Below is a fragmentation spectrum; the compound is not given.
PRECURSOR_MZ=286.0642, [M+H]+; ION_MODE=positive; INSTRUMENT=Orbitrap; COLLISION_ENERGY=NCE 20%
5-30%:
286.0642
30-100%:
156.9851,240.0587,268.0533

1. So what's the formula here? C13H13ClFNO3
2. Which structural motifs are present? carboxylic acid, amide, benzene ring, piperidine, aryl fluoride, aryl chloride
3. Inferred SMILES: O=C(O)C1CCCN(C(=O)c2cc(Cl)ccc2F)C1
